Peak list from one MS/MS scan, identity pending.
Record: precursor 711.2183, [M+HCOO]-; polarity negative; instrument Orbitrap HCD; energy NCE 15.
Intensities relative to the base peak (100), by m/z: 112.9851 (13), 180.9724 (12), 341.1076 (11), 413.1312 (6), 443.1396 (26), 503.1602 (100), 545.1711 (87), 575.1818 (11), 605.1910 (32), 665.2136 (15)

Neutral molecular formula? C24H42O21. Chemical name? Isomaltotetraose. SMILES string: OCC1OC(OCC2OC(OCC3OC(OCC4OC(O)C(O)C(O)C4O)C(O)C(O)C3O)C(O)C(O)C2O)C(O)C(O)C1O. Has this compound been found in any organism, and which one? Lentinula edodes.
